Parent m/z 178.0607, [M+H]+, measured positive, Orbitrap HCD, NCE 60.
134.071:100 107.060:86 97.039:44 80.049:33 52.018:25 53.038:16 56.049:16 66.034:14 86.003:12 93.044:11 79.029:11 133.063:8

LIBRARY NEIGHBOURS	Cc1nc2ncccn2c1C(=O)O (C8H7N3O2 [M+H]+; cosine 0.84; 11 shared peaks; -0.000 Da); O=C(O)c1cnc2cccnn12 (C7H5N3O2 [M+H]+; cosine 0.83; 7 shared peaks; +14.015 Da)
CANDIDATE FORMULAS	C8H7N3O2 (-2.3 ppm)
FORMULA	C8H7N3O2
SMILES	Cc1cn2ccnc(C(=O)O)c2n1
NAME	2-methylimidazo[1,2-a]pyrazine-8-carboxylic acid
